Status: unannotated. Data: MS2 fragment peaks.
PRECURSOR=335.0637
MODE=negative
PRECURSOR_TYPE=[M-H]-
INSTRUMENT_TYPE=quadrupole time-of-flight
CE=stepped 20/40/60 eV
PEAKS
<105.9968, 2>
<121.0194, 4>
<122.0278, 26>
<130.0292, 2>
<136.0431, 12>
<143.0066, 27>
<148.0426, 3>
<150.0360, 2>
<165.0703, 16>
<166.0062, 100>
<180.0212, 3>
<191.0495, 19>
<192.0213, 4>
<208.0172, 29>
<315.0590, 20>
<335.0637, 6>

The [M-H]- assignment implies a neutral mass of 335.0637 + 1.0073 = 336.0710 Da.
Taking C13H18ClFN2O3S from the 110 candidates at 10 ppm (-0.3 ppm error, RDBE 5).
Interpretation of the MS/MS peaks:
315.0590 C13H16ClN2O3S-, loss of hydrogen fluoride (FH)
191.0495 C6H11N2O3S-, loss of C7H6ClF
166.0062 C8H5ClNO-, loss of C5H12FNO2S
143.0066 C7H5ClF-, loss of C6H12N2O3S
122.0278 C3H8NO2S-, loss of C10H9ClFNO
What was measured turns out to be CC(C)NS(=O)(=O)CCNC(=O)Cc1c(F)cccc1Cl, i.e. C13H18ClFN2O3S.
